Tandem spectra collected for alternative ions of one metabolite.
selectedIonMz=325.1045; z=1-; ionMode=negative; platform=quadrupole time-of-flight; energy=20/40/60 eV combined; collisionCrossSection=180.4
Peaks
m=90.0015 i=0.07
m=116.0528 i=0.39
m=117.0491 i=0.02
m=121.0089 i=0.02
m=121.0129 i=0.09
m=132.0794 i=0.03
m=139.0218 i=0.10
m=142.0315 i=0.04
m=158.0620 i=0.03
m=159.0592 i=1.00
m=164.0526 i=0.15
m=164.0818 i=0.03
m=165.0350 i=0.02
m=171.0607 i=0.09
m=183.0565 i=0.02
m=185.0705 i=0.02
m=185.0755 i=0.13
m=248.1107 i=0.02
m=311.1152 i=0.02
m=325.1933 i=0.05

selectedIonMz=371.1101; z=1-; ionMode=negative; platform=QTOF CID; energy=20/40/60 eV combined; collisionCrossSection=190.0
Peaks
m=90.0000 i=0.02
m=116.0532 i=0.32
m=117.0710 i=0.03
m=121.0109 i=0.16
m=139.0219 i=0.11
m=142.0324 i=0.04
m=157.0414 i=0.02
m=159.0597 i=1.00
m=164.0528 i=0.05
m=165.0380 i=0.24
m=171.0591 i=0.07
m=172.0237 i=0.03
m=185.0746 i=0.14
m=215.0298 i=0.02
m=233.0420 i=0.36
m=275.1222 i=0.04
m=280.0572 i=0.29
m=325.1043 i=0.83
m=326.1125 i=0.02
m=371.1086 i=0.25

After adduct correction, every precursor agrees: 326.1118 from 325.1045 as [M-H]-; 326.1119 from 371.1101 as [M+HCOO]-.
1. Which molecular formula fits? C15H22N2O2S2
2. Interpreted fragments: from the [M-H]- precursor, 164.0526 C9H10NS-; 159.0592 C6H11N2OS-; 139.0218 C7H7OS-; 116.0528 C5H10NS-; 90.0015 C2H4NOS-
3. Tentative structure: O=C(NCCS(=O)Cc1ccccc1)NC1CCCSC1
